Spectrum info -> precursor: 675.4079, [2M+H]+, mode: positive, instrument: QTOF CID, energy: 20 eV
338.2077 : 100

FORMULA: C17H27N3O4
RDBE: 6
